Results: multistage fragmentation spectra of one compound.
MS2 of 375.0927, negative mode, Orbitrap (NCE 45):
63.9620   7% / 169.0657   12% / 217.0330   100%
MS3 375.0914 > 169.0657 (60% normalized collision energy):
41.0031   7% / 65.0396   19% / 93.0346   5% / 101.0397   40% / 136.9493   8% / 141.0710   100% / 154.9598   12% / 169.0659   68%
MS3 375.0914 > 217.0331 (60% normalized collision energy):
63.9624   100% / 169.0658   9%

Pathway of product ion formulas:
C20H15N4O2S- -(C8H6N4)-> C12H9O2S-
{"adduct": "[M-H]-", "formula": "C20H16N4O2S", "smiles": "O=S(=O)(Nc1cc(-c2cccnc2)[nH]n1)c1cccc(-c2ccccc2)c1"}
